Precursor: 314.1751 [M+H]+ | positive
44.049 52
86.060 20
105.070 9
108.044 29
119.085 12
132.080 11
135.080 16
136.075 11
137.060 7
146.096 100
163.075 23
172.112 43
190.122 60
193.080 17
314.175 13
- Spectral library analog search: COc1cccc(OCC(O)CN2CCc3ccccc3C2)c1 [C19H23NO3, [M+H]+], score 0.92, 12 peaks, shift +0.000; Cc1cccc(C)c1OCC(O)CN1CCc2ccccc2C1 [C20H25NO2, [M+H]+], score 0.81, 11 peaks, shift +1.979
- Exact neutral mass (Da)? 313.1678
- Best-fit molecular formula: C19H23NO3
- Rings/DBs: 9
- Suggested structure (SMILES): O=C(COc1ccc(C2CCCCC2)cc1)NCc1ccco1
- Assigned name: 2-(4-cyclohexylphenoxy)-N-(2-furylmethyl)acetamide
- Instrument: Orbitrap ID-X
- Which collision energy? NCE 45
